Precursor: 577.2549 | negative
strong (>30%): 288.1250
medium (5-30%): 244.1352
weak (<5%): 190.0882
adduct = [2M-H]-
neutral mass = 289.1314
formula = C16H19NO4
fragments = 288.1250 C16H18NO4-, 244.1352 C15H18NO2-
smiles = COc1cccc(C2CC2C(=O)N2CCC(C(=O)O)C2)c1
instrument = Bruker timsTOF Pro 2
collision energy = 40 eV
ccs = 234.2
